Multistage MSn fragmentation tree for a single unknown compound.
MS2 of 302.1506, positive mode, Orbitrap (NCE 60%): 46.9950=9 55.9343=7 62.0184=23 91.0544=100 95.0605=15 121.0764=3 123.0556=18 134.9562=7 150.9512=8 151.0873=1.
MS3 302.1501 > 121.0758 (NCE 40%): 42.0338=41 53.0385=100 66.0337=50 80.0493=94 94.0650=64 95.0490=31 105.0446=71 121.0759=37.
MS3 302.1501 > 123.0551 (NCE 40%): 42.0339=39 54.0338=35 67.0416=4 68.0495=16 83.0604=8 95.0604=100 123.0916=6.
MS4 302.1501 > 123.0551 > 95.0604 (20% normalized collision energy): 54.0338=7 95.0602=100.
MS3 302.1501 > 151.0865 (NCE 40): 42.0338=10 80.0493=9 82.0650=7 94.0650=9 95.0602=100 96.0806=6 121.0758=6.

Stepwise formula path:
C16H20N3O3+ -(C9H11NO3)-> C7H9N2+
C16H20N3O3+ -(C10H13NO2)-> C6H7N2O+ -(CO)-> C5H7N2+
C16H20N3O3+ -(C8H9NO2)-> C8H11N2O+
1. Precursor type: [M+H]+
2. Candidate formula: C16H19N3O3
3. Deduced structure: Cn1cc(C2CCOC2C(=O)NOCc2ccccc2)cn1
